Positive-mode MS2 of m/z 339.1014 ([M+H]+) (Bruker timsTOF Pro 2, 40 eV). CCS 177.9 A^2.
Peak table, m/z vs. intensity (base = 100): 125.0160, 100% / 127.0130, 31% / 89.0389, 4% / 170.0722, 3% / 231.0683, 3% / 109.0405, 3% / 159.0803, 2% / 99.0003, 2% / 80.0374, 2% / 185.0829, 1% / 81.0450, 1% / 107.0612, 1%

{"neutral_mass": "338.0934", "formula": "C18H15ClN4O", "smiles": "O=C(Nc1ccccc1NCc1ccc(Cl)cc1)c1ccnnc1"}
